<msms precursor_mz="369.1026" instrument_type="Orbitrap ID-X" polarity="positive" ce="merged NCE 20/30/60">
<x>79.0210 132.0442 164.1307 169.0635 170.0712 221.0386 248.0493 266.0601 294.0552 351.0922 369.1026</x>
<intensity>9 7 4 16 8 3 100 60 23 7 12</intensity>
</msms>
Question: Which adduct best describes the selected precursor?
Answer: [M+H]+
Question: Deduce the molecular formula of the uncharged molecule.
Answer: C18H16N4O3S
Question: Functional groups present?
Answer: amide; aniline nitrogen; benzene ring
Question: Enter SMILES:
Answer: c1ccccc1NC(=O)c1nc(-c2ccc(S(C)(=O)=O)cc2)cnc1N
